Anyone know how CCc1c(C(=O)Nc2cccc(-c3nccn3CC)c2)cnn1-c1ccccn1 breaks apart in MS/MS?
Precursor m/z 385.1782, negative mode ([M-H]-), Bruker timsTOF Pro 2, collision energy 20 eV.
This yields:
[93.0445, 0.08](C5H5N2-) [172.0884, 0.12](C10H10N3-) [186.1049, 1.00](C11H12N3-) [198.0690, 0.29](C11H8N3O-) [385.1808, 0.52](C22H21N6O-)
Ion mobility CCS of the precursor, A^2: 227.2
